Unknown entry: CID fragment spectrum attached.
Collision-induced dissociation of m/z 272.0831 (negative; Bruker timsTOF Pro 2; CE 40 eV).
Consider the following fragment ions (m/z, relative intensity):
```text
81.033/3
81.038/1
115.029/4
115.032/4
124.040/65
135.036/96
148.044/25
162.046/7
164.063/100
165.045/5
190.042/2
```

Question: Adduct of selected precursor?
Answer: [M-H]-
Question: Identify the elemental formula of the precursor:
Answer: C14H11FN3O2-
Question: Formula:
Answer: C14H12FN3O2
Question: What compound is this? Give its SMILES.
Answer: O=C(NCc1nc2cc(F)ccc2[nH]1)c1ccoc1C
